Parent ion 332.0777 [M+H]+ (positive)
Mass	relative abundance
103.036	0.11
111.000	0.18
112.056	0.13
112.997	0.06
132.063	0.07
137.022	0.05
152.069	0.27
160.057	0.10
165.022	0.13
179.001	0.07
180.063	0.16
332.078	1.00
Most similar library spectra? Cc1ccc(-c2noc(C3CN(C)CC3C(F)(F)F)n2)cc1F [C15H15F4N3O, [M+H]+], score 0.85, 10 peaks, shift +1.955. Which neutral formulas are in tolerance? C14H13ClF3N3O (+1.5 ppm), C12H10ClN9O (+2.2 ppm), C16H13NO7 (+3.7 ppm), C13H17NO7S (-6.5 ppm), C10H22NO5PS2 (+8.2 ppm); 73 CHNOPSFCl formulas within 10 ppm. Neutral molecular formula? C14H13ClF3N3O. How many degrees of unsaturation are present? 8. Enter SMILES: CN1CC(c2nc(-c3cccc(Cl)c3)no2)C(C(F)(F)F)C1. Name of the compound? 3-(3-chlorophenyl)-5-[1-methyl-4-(trifluoromethyl)pyrrolidin-3-yl]-1,2,4-oxadiazole. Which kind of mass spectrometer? Bruker timsTOF Pro 2. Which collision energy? 20/40/60 eV combined. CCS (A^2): 177.3.
